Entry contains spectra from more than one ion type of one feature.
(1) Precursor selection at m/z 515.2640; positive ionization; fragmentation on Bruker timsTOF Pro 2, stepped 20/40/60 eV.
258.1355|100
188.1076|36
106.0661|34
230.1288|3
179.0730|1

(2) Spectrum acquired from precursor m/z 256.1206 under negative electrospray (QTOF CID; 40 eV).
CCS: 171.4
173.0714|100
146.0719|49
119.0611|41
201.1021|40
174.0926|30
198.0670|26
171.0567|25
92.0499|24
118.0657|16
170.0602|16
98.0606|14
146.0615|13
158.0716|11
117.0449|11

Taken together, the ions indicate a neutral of 257.1284 from 515.2640 as [2M+H]+, 257.1279 from 256.1206 as [M-H]-.
{"formula": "C13H15N5O", "fragments": "from the [M-H]- precursor, 174.0926 C11H12NO-; 146.0615 C9H8NO-; 118.0657 C8H8N-; 98.0606 C5H8NO-; 92.0499 C6H6N-", "smiles": "O=C(Nc1ccc(Cc2nnn[nH]2)cc1)C1CCC1"}
